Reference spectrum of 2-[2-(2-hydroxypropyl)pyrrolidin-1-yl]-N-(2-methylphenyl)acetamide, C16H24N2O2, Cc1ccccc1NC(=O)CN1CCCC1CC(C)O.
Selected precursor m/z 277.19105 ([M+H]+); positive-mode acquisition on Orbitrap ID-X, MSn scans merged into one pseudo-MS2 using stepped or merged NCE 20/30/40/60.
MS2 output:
#mass/charge|RelativeIntensity (%)
42.03378|2.3
55.05410|2.3
67.05401|3.1
82.06490|15.2
84.08059|100.0
95.08536|3.6
120.08055|6.5
124.11202|8.7
142.12261|37.7
217.13375|12.7
259.18062|2.0
277.19125|55.0
